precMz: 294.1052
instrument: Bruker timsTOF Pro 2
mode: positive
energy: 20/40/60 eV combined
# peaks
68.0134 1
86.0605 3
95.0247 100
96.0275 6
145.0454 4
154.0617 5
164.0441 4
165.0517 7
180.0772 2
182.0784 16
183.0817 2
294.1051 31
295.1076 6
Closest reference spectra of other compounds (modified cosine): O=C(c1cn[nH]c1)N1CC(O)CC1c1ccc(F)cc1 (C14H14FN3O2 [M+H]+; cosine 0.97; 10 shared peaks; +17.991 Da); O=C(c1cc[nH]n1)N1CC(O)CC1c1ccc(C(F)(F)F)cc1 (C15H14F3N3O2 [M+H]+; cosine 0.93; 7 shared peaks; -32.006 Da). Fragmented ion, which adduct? [M+H]+. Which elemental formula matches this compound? C14H13F2N3O2. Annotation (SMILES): O=C(c1cn[nH]c1)N1CC(O)CC1c1ccc(F)c(F)c1. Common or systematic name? 5-(3,4-difluorophenyl)-1-(1H-pyrazole-4-carbonyl)pyrrolidin-3-ol.
